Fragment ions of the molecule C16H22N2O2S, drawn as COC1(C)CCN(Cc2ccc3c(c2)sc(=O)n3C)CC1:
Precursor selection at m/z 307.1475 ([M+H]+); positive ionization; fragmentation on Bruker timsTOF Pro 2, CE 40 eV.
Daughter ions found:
strong (>30%): 178.033 [C9H8NOS+] 150.038 [C8H8NS+]
medium (5-30%): 149.030 [C8H7NS+]
